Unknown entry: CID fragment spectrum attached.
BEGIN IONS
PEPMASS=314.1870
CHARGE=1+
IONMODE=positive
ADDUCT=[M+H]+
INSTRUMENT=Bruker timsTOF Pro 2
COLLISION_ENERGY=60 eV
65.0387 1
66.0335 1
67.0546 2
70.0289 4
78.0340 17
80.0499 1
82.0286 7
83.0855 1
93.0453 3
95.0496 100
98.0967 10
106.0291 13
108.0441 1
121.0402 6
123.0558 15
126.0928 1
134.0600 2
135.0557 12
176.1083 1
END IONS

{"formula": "C18H23N3O2", "smiles": "o1ccc(CNc2ccc(C(=O)N3CCC(C)CC3)cn2)c1C", "name": "N-[(2-methylfuran-3-yl)methyl]-5-(4-methylpiperidine-1-carbonyl)pyridin-2-amine"}
